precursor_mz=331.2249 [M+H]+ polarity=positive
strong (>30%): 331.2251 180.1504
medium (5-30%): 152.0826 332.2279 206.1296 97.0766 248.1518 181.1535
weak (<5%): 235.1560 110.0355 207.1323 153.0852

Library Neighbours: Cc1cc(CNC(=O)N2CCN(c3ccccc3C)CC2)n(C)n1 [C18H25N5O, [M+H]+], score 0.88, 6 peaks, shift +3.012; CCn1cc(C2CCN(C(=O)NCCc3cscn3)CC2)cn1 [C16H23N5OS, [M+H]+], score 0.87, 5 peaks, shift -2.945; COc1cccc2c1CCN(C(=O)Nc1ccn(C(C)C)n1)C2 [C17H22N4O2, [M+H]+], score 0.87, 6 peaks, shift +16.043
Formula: C17H26N6O
Precursor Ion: C17H27N6O+
Fragments: 206.1296 C11H16N3O+; 180.1504 C10H18N3+; 152.0826 C7H10N3O+
Groups: amide, piperidine, imidazole, pyrazole
Smiles: CCn1ccnc1C1CCCCN1C(=O)c1cnn(C(C)C)c1N
Instrument: Bruker timsTOF Pro 2
Collision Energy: 20 eV
Ccs: 182.6
